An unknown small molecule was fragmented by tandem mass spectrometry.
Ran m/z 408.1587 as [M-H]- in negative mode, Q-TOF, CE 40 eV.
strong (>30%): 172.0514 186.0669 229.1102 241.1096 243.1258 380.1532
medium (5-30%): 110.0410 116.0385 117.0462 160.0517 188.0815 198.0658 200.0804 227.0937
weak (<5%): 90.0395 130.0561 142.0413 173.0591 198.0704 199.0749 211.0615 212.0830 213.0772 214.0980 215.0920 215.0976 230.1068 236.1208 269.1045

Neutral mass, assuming [M-H]-: 408.1587 + 1.0073 = 409.1660 Da.
Taking C20H20FN7O2 from the 123 candidates at 10 ppm (-0.7 ppm error, RDBE 14).
Fragment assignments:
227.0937 C12H11N4O-, loss of C8H8FN3O
215.0920 C11H11N4O-, loss of C9H8FN3O
213.0772 C11H9N4O-, loss of C9H10FN3O
188.0815 C10H10N3O-, loss of C10H9FN4O
186.0669 C10H8N3O-, loss of C10H11FN4O
117.0462 C7H5N2-, loss of C13H14FN5O2
110.0410 C6H5FN-, loss of C14H14N6O2
Structural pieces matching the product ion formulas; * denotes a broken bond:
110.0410 *Nc1cccc(F)c1
Pretty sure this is O=C(CN1CCN(C(=O)c2cccc(-n3cnnn3)c2)CC1)Nc1cccc(F)c1 - formula checks out as C20H20FN7O2.
